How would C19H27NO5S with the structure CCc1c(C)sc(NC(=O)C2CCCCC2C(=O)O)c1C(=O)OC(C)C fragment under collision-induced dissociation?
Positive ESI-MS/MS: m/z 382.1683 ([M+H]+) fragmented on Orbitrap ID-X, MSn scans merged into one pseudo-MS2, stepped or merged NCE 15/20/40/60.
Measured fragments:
strong (>30%): 168.0478 [C8H10NOS+] 304.1003 [C16H18NO3S+] 81.0698 [C6H9+]
medium (5-30%): 322.1106 [C16H20NO4S+] 228.1053 [C11H18NO2S+] 106.0650 [C7H8N+] 107.0729 [C7H9N+] 186.0582 [C8H12NO2S+] 79.0541 [C6H7+] 125.0292 194.0270 [C9H8NO2S+] 123.0262 [C7H7S+] 80.0494 [C5H6N+] 140.0528 [C7H10NS+] 58.9949 155.0701 [C8H11O3+] 77.0385 [C6H5+] 150.0371 [C8H8NS+] 276.1055 [C15H18NO2S+] 59.9902
